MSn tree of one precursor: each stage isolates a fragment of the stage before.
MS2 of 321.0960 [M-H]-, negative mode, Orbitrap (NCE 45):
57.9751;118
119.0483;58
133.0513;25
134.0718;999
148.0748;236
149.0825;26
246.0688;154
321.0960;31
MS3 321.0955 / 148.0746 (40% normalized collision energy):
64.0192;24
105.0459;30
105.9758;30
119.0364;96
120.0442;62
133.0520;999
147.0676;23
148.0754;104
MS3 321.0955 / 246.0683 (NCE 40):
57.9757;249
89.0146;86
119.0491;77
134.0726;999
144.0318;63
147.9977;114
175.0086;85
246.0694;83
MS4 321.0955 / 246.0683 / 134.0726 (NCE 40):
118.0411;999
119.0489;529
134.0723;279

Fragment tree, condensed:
C13H17N6S2-, minus C3H7S gives C10H10N6S-
Which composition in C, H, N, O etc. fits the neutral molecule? C13H18N6S2. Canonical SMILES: CCCSCc1nnc2sc(-c3cc(C(C)C)[nH]n3)nn12.
